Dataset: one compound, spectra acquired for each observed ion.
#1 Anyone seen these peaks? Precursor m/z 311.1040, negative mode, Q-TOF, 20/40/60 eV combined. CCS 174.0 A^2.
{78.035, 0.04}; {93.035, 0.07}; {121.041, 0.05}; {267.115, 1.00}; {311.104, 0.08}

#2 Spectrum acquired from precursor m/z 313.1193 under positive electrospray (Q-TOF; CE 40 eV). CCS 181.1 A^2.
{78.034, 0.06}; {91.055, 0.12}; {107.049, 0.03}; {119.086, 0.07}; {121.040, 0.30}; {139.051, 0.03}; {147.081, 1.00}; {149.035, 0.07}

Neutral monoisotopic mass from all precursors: 312.1113 from 311.1040 as [M-H]-; 312.1120 from 313.1193 as [M+H]+.
Formula:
C17H16N2O4
Give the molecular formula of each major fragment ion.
from the [M-H]- precursor, 267.115 C16H15N2O2-, 121.041 C6H5N2O-, 93.035 C6H5O-, 78.035 C5H4N-
In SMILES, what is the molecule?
O=C(NC1CCCOc2ccccc21)c1ccc(C(=O)O)nc1
